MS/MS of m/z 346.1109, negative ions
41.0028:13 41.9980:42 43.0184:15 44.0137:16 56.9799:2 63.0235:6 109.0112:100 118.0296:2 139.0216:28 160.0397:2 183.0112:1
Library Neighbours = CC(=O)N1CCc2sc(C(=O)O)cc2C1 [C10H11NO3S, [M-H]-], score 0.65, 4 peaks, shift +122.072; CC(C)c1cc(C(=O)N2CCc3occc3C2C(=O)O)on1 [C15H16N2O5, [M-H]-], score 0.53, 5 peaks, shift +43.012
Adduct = [M-H]-
Neutral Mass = 347.1191
Candidate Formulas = C11H24ClFN3O4P (+1.4 ppm), C18H21NO4S (-2.7 ppm), C10H20ClF2N5O4 (+2.8 ppm), C22H13N5 (+3.1 ppm), C14H17N7O2S (+5.0 ppm); 38 CHNOPSFCl formulas within 5 ppm
Formula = C18H21NO4S
Diagnostic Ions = 41.9980 = cyanate
Name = N-[3-hydroxy-1-(4-methoxyphenyl)propyl]-4H,6H,7H-thieno[3,2-c]pyran-2-carboxamide
Smiles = COc1ccc(C(CCO)NC(=O)c2cc3c(s2)CCOC3)cc1
Instrument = Orbitrap ID-X
Collision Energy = NCE 60%
